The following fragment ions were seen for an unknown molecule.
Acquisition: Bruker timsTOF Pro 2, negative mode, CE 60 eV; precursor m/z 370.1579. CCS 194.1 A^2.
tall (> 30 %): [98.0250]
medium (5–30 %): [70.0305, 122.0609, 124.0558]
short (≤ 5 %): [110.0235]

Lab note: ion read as [M-H]-, so M = 370.1579 + 1.0073 = 371.1652 Da.
For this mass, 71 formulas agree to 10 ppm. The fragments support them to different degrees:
C17H23F2N3O4 -1.3 ppm, 100%
C20H22FN3O3 +1.8 ppm, 100%
C10H20F3N9O3 +2.8 ppm, 100%
C20H25N3O2S -4.2 ppm, 100%
C14H24F3N3O5 -4.4 ppm, 100%
Explained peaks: C20H22FN3O3 ties C17H23F2N3O4. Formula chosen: C20H22FN3O3 (+1.8 ppm, RDBE 11).
Fragment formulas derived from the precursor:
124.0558 C7H7FN-, loss of C13H14N2O3
122.0609 C7H8NO-, loss of C13H13FN2O2
98.0250 C4H4NO2-, loss of C16H17FN2O
70.0305 C3H4NO-, loss of C17H17FN2O2
Q: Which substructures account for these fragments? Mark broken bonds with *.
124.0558 *N(*)c1ccc(C)c(F)c1
122.0609 *c1c(C)cc(C)[nH]c1=O
What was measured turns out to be Cc1cc(C)c(CNC(=O)C2CC(=O)N(c3ccc(C)c(F)c3)C2)c(=O)[nH]1, i.e. C20H22FN3O3.
